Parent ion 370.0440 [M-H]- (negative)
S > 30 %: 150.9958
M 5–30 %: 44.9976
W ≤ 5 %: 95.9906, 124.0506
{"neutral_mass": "371.0511", "formula": "C16H13N5O2S2", "precursor_ion": "C16H12N5O2S2-", "name": "1-METHYL-N-({5-[3-(THIOPHEN-2-YL)-1,2,4-OXADIAZOL-5-YL]THIOPHEN-2-YL}METHYL)-1H-PYRAZOLE-5-CARBOXAMIDE", "smiles": "Cn1nccc1C(=O)NCc1ccc(-c2nc(-c3cccs3)no2)s1", "instrument": "Orbitrap ID-X", "collision_energy": "NCE 30"}
